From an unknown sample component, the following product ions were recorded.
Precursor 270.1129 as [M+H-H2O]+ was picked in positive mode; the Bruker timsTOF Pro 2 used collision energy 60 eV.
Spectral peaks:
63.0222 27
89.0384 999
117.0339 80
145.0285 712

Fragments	145.0285 C9H5O2+, 117.0339 C8H5O+, 89.0384 C7H5+
Formula	C16H17NO4
Smiles	C(C)(CN(C(=O)c1coc2ccccc12)C1CC1)C(=O)O
